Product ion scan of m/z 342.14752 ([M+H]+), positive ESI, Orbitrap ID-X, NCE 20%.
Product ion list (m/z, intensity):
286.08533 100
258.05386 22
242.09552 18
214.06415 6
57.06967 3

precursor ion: C15H24N3O4S+
fragments: 286.08533 C11H16N3O4S+, 258.05386 C9H12N3O4S+, 242.09552 C10H16N3O2S+
formula: C15H23N3O4S
smiles: CCOC(=O)c1csc(N2CCN(C(=O)OC(C)(C)C)CC2)n1
